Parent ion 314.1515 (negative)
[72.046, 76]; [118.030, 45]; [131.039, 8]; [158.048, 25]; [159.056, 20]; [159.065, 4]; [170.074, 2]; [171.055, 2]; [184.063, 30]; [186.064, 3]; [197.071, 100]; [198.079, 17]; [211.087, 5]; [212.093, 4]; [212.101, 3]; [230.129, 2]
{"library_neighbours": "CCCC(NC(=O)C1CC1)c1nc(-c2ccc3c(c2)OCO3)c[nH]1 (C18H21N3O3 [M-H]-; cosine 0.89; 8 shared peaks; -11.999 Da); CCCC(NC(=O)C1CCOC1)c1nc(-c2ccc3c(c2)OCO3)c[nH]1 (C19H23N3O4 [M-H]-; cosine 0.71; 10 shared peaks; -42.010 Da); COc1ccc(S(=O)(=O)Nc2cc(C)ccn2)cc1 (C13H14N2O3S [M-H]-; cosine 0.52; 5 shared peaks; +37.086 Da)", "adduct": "[M-H]-", "neutral_mass": "315.1583", "formula": "C17H21N3O3", "precursor_ion": "C17H20N3O3-", "smiles": "CCCC(NC(=O)CC)c1nc(-c2ccc3c(c2)OCO3)c[nH]1", "instrument": "Bruker timsTOF Pro 2", "collision_energy": "60 eV", "ccs": "183.1"}
